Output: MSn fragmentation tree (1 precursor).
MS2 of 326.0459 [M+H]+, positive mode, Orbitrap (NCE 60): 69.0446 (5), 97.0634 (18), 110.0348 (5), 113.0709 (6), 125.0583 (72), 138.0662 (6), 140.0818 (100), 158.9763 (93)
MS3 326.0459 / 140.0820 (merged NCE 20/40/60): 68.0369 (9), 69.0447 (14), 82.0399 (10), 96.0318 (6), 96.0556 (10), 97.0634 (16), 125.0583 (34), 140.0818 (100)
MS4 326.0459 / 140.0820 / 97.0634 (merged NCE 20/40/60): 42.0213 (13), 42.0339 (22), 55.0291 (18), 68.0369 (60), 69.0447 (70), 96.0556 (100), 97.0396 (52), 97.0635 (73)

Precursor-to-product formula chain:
C14H14Cl2N3O2+, minus C8H4Cl2O gives C6H10N3O+, minus C2H3O gives C4H7N3+
{"formula": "C14H13Cl2N3O2", "smiles": "COc1cnc(N(C)C(=O)Cc2c(Cl)cccc2Cl)nc1"}
